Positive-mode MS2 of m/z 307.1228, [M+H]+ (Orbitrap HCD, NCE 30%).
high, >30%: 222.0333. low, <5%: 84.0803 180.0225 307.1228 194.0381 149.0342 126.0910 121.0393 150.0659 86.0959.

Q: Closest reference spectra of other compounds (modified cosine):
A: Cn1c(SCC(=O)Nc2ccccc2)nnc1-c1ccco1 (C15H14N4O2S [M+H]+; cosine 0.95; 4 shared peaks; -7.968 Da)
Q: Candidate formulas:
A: C14H15F5N2 (-0.1 ppm), C14H18N4O2S (+1.6 ppm), C11H22ClF3N2S (+3.6 ppm), C13H23ClN2O2S (-4.4 ppm); 20 CHNOPSFCl formulas within 5 ppm
Q: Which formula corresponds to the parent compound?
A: C14H18N4O2S
Q: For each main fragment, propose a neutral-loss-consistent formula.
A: 222.0333 C9H8N3O2S+; 180.0225 C7H6N3OS+; 84.0803 C5H10N+
Q: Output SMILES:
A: Cn1c(SCC(=O)N2CCCCC2)nnc1-c1ccco1
